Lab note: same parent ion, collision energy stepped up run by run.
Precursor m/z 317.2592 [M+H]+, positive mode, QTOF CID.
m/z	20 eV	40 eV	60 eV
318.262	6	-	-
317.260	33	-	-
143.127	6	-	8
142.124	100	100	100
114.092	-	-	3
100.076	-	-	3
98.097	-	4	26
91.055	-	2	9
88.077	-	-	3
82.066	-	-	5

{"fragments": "142.124 C8H16NO+, 98.097 C6H12N+", "formula": "C20H32N2O", "smiles": "CC1(c2ccccc2)CCC(NCC2CCN(CCO)CC2)C1"}
